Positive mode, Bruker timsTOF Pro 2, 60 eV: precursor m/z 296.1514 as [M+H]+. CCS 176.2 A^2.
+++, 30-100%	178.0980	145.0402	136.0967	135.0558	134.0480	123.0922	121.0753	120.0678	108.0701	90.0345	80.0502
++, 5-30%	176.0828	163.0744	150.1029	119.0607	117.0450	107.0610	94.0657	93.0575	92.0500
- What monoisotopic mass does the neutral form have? 295.1433
- Molecular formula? C16H17N5O
- For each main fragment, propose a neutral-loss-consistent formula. 178.0980 C9H12N3O+, 145.0402 C8H5N2O+, 123.0922 C7H11N2+, 90.0345 C6H4N+, 80.0502 C5H6N+
- Structure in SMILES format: CN(C)c1cc(CNC(=O)c2n[nH]c3ccccc23)ccn1
